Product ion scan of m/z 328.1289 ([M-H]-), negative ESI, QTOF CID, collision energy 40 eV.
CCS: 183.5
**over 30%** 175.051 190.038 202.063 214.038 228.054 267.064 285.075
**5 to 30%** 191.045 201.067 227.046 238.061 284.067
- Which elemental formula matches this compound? C17H19N3O4
- Identify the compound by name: 2-cyclobutyl-N-[4-methoxy-2-(methylcarbamoyl)phenyl]-1,3-oxazole-4-carboxamide
- Any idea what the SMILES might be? c1(C(=O)NC)cc(OC)ccc1NC(=O)c1coc(C2CCC2)n1
